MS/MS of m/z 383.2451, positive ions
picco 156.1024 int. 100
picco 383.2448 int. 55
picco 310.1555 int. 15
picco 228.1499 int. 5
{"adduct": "[M+H]+", "formula": "C22H30N4O2", "fragments": "310.1555 C18H20N3O2+; 228.1499 C14H18N3+; 156.1024 C8H14NO2+", "neutral_losses": "C4H11N (diethylamine) to 310.1555", "smiles": "CCN(CC)C(=O)CCC(=O)N1CCCCC1c1nc(-c2ccccc2)c[nH]1", "instrument": "Bruker timsTOF Pro 2", "collision_energy": "20 eV", "ccs": "194.3"}
